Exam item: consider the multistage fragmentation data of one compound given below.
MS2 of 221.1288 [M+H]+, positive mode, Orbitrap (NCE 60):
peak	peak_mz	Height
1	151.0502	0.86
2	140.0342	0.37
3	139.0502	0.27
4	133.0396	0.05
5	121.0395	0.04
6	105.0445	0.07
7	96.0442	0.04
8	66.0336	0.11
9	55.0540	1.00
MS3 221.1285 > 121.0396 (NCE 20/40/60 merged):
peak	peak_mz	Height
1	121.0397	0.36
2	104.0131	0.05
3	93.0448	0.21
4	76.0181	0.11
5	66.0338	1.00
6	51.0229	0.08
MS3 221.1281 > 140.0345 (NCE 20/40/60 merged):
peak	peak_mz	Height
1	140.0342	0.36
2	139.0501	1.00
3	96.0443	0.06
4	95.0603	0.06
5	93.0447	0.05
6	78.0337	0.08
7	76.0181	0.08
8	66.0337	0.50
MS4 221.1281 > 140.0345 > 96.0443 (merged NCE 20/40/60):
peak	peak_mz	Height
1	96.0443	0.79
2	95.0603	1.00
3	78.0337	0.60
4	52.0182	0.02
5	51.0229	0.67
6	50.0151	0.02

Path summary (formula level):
C12H17N2O2+ -(C6H12O)-> C6H5N2O+
Neutral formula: C12H16N2O2
Which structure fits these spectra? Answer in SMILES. CC1CCCCN1c1cc(C(=O)O)ccn1
